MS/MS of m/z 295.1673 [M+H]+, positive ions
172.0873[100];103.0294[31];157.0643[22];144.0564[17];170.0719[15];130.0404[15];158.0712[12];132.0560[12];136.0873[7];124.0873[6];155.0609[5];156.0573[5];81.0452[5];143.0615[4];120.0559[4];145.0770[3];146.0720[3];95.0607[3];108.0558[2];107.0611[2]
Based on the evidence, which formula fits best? C16H18N6. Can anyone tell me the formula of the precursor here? C16H19N6+. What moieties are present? tertiary amine, nitrile, pyridine, pyrrolidine, pyrimidine. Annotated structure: CN(Cc1ncccn1)C1CCN(c2ccc(C#N)cn2)C1. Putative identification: 6-(3-{methyl[(pyrimidin-2-yl)methyl]amino}pyrrolidin-1-yl)pyridine-3-carbonitrile. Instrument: Bruker timsTOF Pro 2. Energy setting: 40 eV. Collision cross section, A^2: 169.1.
